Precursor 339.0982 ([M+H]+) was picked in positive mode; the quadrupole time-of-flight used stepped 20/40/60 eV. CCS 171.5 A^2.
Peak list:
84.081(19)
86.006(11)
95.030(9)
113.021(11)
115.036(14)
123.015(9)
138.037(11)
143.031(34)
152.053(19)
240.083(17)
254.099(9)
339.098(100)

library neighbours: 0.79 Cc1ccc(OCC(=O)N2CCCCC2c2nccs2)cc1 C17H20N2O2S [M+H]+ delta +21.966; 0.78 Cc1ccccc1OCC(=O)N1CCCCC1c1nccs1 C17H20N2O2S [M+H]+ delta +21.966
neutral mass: 338.0901
formula: C16H16F2N2O2S
precursor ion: C16H17F2N2O2S+
fragments: 152.053 C8H10NS+, 143.031 C7H5F2O+, 84.081 C5H10N+
rdbe: 9
smiles: O=C(COc1ccc(F)cc1F)N1CCCCC1c1nccs1
